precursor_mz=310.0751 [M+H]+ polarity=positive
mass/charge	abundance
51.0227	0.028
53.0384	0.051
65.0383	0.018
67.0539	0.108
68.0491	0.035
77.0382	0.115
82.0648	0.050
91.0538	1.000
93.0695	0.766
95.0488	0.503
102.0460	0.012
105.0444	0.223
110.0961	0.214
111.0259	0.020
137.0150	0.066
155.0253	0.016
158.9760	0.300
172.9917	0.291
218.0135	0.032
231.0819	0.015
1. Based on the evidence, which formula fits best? C16H17Cl2NO
2. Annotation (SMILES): O=C(CCc1ccc(Cl)cc1Cl)N1C2C=CCC1CC2
3. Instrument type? Orbitrap ID-X
4. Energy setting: 60% (normalized)
